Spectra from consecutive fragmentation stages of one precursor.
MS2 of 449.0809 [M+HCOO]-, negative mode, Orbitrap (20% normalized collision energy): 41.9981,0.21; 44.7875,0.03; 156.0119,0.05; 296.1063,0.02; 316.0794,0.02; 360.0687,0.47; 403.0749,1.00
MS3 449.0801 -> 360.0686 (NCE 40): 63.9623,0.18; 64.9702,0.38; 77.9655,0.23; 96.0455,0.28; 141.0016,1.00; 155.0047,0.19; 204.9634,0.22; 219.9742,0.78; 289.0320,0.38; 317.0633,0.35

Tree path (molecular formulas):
C15H21N4O8S2- -(C2H3NO3)-> C13H18N3O5S2-
FORMULA: C14H20N4O6S2
SMILES: COC(=O)c1csc(S(=O)(=O)N2CCN(C(C)C(=O)NC(N)=O)CC2)c1
